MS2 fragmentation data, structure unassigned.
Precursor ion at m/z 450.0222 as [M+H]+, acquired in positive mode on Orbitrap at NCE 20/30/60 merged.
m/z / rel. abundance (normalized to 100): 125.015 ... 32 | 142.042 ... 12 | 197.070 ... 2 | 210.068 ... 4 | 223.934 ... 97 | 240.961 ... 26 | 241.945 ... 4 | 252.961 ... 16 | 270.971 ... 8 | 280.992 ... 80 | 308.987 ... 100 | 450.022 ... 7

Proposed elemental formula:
C19H17BrClN3O3
Report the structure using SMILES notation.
O=C(CCCn1c(=O)[nH]c2ccc(Br)cc2c1=O)NCc1cccc(Cl)c1
